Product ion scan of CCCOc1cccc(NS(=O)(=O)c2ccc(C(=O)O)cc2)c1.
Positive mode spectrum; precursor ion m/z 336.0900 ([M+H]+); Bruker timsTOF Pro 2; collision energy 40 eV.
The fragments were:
m/z 80.050: 25, 81.034: 21, 81.058: 6, 91.054: 2, 92.050: 5, 108.045: 37, 109.052: 100, 121.027: 3, 124.039: 4, 125.047: 4
Ion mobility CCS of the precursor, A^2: 180.8
